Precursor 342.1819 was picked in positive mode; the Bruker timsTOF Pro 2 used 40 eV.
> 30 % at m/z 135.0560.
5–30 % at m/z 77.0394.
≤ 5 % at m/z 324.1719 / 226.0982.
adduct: [M+H]+
formula: C19H23N3O3
precursor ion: C19H24N3O3+
fragments: 226.0982 C13H12N3O+; 135.0560 C7H7N2O+; 77.0394 C6H5+
smiles: C1COCCC1COc1ccc(NC(=O)c2cc(C3CC3)[nH]n2)cc1
name: 5-cyclopropyl-N-{4-[(oxan-4-yl)methoxy]phenyl}-1H-pyrazole-3-carboxamide
